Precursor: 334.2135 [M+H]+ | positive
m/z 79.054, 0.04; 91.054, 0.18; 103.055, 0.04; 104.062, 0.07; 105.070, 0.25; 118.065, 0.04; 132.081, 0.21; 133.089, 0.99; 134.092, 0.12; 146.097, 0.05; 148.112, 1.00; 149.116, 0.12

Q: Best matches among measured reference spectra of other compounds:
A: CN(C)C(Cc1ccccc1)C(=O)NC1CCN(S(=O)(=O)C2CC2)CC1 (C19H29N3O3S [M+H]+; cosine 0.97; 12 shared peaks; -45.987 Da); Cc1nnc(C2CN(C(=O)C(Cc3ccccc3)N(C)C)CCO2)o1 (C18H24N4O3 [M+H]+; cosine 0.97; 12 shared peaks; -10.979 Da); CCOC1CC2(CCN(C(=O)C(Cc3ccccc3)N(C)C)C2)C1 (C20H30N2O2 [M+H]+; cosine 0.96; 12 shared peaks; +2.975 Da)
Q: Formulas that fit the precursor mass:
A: C18H27N3O3 (+2.9 ppm), C16H29F2N3S (+3.6 ppm), C13H28ClN7O (+5.5 ppm), C12H28N7O2P (+6.0 ppm), C23H27NO (-9.1 ppm); 18 CHNOPSFCl formulas within 10 ppm
Q: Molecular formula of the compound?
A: C18H27N3O3
Q: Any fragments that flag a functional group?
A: 91.054 = benzyl/tropylium
Q: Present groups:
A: amide, methoxy, tertiary amine, carbamate, benzene ring
Q: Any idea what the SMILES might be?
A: COC(=O)N1CCCN(C(=O)C(Cc2ccccc2)N(C)C)CC1
Q: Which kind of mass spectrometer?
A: Bruker timsTOF Pro 2
Q: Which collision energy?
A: 60 eV
Q: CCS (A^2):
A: 171.3
